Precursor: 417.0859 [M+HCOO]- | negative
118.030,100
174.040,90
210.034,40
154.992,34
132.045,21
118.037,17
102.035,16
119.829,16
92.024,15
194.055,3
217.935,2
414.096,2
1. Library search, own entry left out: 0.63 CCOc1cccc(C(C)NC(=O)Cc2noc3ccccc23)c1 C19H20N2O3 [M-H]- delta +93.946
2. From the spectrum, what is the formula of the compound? C19H17ClN2O4
3. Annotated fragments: 210.034 C10H9ClNO2-, 154.992 C7H4ClO2-, 132.045 C8H6NO-, 118.030 C7H4NO-, 102.035 C7H4N-
4. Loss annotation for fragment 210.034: C10H9NO4
5. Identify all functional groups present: amide, benzene ring, aryl chloride
6. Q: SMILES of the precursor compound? O=C(Cc1noc2ccccc12)NCc1cc(Cl)c2c(c1)OCCCO2
7. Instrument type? Bruker timsTOF Pro 2
8. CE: 60 eV
9. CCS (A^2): 190.3
